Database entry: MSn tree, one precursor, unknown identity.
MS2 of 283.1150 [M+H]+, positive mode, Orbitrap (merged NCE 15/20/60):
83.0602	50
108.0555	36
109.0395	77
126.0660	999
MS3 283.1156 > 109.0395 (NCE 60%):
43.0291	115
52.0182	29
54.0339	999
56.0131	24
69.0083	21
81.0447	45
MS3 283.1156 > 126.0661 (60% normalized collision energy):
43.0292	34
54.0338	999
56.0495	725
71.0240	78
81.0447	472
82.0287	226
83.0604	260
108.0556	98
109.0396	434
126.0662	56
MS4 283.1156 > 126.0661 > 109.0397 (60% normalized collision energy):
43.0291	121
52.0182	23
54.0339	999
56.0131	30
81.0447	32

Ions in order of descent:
C10H15N6O4+ -(C5H10N4O3)-> C5H5N2O+
C10H15N6O4+ -(C5H7N3O3)-> C5H8N3O+ -(H3N)-> C5H5N2O+
1. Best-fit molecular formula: C10H14N6O4
2. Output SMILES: Cc1cn(C2OC(CO)C(N=[N+]=[N-])C2O)c(=O)nc1N
